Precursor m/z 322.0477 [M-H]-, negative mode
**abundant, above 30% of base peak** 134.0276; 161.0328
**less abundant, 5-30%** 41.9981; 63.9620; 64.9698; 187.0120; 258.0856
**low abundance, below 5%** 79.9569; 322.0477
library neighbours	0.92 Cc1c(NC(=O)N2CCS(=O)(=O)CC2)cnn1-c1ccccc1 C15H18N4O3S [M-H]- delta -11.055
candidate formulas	C11H12F3N3O3S (-0.5 ppm), C15H15FNO2PS (+1.4 ppm), C8H10F5N3O5 (+2.8 ppm); 39 CHNOPSFCl formulas within 5 ppm
formula	C11H12F3N3O3S
fragments	258.0856 C11H11F3N3O-, 187.0120 C7H2F3N2O-, 161.0328 C6H4F3N2-, 134.0276 C4H8NO2S-, 63.9620 O2S-
name	1,1-dioxo-N-[6-(trifluoromethyl)pyridin-3-yl]-1lambda6-thiomorpholine-4-carboxamide
smiles	O=C(Nc1ccc(C(F)(F)F)nc1)N1CCS(=O)(=O)CC1
instrument	Orbitrap ID-X
collision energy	NCE 30%
